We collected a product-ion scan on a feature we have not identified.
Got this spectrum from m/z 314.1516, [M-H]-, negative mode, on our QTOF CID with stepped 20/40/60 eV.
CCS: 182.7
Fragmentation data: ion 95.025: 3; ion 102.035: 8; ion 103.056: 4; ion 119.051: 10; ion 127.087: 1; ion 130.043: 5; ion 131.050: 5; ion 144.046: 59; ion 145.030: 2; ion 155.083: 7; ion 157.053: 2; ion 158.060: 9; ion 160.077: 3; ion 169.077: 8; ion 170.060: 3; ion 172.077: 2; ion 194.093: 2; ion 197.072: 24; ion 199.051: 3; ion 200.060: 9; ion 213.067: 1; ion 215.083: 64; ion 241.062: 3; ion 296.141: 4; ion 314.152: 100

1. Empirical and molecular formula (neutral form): C17H21N3O3
2. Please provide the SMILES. CC(C)CNC(=O)CNC(=O)Cc1cc(-c2ccccc2)on1
